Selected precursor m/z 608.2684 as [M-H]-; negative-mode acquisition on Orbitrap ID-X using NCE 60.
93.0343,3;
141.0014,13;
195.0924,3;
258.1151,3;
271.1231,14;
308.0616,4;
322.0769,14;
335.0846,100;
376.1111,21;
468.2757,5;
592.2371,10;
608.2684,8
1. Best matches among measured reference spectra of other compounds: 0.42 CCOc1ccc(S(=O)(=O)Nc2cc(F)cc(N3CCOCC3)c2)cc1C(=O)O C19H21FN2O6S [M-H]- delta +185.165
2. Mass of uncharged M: 609.2774
3. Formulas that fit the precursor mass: C25H40ClF4N9S (+0.8 ppm), C35H39N5O3S (-2.8 ppm), C25H48N5O6PS2 (-4.4 ppm); 235 CHNOPSFCl formulas within 5 ppm
4. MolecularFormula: C35H39N5O3S
5. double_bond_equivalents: 19
6. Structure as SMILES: c1ccccc1S(=O)(=O)Nc1ccc(-c2ccc(CCCc3nn(Cc4ccc(C(C)(C)C)cc4)c(=O)n3CC)cc2)nc1
